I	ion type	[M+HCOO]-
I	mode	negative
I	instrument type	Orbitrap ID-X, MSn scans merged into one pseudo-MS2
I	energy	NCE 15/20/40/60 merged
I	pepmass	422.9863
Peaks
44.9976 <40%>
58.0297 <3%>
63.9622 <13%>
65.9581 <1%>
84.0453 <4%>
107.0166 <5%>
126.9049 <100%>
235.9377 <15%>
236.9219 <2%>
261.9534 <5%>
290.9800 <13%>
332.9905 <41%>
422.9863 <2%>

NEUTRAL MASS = 377.9877
DIAGNOSTIC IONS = 126.9049 = iodide
FORMULA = C12H12FIN2O3
RDBE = 7
SMILES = c1(N2CC(CNC(C)=O)OC2=O)ccc(I)c(F)c1
